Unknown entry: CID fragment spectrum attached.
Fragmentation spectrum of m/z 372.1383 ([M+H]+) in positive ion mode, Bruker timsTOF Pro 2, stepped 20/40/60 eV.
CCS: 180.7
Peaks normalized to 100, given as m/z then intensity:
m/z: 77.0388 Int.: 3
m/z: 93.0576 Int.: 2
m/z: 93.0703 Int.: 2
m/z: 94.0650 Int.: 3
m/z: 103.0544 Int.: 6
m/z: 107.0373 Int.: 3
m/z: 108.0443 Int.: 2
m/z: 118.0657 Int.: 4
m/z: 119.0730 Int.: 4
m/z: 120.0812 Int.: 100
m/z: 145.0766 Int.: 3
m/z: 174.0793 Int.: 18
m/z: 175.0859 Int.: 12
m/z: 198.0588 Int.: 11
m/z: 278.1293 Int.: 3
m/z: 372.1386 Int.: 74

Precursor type [M+H]+; M(neutral) = 372.1383 - 1.0073 = 371.1310 Da.
Formula: C19H21N3O3S, +1.8 ppm, RDBE 11 (one of 96 candidates at 10 ppm).
Reading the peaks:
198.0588 C9H12NO2S+, loss of C10H10N2O
175.0859 C10H11N2O+, loss of C9H11NO2S
174.0793 C10H10N2O+, loss of C9H12NO2S
120.0812 C8H10N+, loss of C11H12N2O3S
103.0544 C8H7+, loss of C11H15N3O3S
Here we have N-(4-{1-[(2-cyclopropyl-1,3-benzoxazol-5-yl)amino]ethyl}phenyl)methanesulfonamide, C19H21N3O3S, whose SMILES is CC(Nc1ccc2oc(C3CC3)nc2c1)c1ccc(NS(C)(=O)=O)cc1.
